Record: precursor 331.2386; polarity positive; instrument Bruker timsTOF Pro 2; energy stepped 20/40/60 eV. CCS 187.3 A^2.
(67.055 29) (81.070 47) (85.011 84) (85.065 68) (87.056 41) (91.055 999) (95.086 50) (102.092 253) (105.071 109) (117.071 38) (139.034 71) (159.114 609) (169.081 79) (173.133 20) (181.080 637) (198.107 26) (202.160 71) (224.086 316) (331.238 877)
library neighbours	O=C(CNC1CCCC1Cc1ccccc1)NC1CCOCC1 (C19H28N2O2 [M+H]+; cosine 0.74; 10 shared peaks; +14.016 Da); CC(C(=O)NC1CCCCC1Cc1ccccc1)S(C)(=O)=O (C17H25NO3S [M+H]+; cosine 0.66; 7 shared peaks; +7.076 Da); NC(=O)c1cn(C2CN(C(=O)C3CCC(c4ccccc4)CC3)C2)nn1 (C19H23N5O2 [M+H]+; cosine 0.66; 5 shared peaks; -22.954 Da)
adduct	[M+H]+
formula	C20H30N2O2
fragments	159.114 C7H15N2O2+, 102.092 C5H12NO+, 91.055 C7H7+
rdbe	7
name	2-[(2-benzylcyclohexyl)amino]-N-(oxan-4-yl)acetamide
smiles	O=C(CNC1CCCCC1Cc1ccccc1)NC1CCOCC1
